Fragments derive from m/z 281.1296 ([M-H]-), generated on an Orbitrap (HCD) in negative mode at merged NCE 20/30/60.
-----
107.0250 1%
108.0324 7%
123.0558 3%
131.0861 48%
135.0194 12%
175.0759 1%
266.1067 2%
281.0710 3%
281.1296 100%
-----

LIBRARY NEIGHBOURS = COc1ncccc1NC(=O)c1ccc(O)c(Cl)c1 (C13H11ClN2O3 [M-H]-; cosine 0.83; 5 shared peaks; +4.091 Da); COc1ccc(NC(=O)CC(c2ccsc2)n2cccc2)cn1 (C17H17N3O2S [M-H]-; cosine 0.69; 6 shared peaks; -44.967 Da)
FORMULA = C17H18N2O2
FRAGMENTS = 135.0194 C6H3N2O2-, 131.0861 C10H11-, 108.0324 C5H4N2O-
SMILES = COc1ccc(NC(=O)C(c2ccccc2)C2CC2)cn1
